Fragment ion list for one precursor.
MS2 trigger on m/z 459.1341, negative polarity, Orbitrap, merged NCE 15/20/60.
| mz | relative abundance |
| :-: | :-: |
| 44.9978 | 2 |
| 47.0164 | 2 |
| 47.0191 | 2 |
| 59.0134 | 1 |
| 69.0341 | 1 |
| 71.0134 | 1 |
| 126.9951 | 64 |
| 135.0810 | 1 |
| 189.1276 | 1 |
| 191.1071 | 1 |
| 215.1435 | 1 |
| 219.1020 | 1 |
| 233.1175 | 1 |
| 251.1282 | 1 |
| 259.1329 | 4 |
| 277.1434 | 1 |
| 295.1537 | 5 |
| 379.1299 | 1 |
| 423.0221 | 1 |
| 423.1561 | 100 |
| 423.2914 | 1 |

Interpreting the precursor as [M+Cl]- gives M = 459.1341 - 34.9694, i.e. 424.1647 Da.
With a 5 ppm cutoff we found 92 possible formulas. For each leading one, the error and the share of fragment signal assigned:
C20H25FN2O7 +0.3 ppm, 97%
C21H29O7P -0.9 ppm, 97%
C22H29ClO6 -1.3 ppm, 97%
C16H24N8O4S +1.4 ppm, 97%
Equal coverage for C22H29ClO6 and C21H29O7P in the MS/MS; the formula we report is C22H29ClO6 (-1.3 ppm, RDBE 8).
Fragment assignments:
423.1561 C22H28ClO6-, loss of hydrogen chloride (ClH)
295.1537 C16H23O5-, loss of C6H6Cl2O
259.1329 C16H19O3-, loss of C6H10Cl2O3
126.9951 C6H4ClO-, loss of C16H25ClO5
Here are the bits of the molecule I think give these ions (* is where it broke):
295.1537 *CC(O)C=CC1C(O)CC(O)C1CC=CCCCC(=O)O
126.9951 *Oc1cccc(Cl)c1
Identity: cloprostenol, C22H29ClO6, structure O=C(O)CCCC=CCC1C(O)CC(O)C1C=CC(O)COc1cccc(Cl)c1.
